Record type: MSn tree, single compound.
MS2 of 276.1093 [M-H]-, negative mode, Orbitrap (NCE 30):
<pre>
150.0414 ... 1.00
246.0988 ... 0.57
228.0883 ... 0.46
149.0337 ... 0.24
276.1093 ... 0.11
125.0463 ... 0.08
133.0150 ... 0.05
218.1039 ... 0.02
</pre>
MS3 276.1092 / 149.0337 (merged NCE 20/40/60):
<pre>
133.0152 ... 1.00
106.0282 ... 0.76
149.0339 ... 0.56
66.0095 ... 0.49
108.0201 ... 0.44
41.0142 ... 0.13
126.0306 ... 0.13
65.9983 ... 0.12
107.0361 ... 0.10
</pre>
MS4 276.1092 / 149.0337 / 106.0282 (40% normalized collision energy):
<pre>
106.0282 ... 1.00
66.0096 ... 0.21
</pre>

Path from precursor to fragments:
C12H14N5O3-, minus C7H11O2 gives C5H3N5O-, minus CHNO gives C4H2N4-
Formula: C12H15N5O3. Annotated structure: n1(C2CC(O)C(CO)C2=C)cnc2c(=O)nc(N)[nH]c21. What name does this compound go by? Entecavir.
